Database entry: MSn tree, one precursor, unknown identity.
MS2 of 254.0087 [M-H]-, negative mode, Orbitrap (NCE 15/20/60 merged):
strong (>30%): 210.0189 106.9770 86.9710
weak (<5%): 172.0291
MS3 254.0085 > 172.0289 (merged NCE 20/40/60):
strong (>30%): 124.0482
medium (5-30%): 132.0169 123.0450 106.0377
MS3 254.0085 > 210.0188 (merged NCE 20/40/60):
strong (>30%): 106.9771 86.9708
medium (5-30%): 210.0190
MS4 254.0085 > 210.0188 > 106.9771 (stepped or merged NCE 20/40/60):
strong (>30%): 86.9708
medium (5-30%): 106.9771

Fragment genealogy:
C11H6F2NO2S- -(CO2)-> C10H6F2NS-
1. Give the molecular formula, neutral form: C11H7F2NO2S
2. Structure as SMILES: O=C(O)c1sc(-c2ccccc2)nc1C(F)F
